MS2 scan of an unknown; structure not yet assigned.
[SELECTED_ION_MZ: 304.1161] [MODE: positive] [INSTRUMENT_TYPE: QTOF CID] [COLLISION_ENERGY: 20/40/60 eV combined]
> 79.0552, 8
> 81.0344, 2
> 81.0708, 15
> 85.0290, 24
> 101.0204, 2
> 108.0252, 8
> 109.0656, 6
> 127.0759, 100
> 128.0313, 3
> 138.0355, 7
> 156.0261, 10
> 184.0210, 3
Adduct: [M+H]+
Neutral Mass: 303.1082
Precursor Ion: C14H17F3NO3+
Fragments: 127.0759 C7H11O2+; 85.0290 C4H5O2+; 81.0708 C6H9+
Formula: C14H16F3NO3
Rdbe: 6
Groups: amide; benzene ring; aryl fluoride
Smiles: O=C(CCC1CCCO1)Nc1ccc(F)cc1OC(F)F
